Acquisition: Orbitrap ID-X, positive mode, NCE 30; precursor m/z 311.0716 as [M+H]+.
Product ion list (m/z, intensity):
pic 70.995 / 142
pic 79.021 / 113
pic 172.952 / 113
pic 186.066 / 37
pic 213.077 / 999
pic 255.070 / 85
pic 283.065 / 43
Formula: C14H10N6OS
Smiles: n1(Cc2csnn2)cnc2c(cnn2-c2ccccc2)c1=O
